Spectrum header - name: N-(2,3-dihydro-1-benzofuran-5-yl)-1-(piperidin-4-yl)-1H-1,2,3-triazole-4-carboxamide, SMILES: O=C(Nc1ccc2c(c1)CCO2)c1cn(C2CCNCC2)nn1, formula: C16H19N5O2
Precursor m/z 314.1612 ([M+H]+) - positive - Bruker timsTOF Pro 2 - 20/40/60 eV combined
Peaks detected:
HIGH (above 30% of base peak) | 84.0812 [C5H10N+], 82.0656 [C5H8N+], 188.0709, 203.0817
MID (5-30%) | 314.1611 [C16H20N5O2+], 176.0706, 160.0772, 134.0604 [C8H8NO+], 113.1081, 132.0807, 231.0883 [C11H11N4O2+], 117.0580 [C8H7N+]
Collision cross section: 191.8
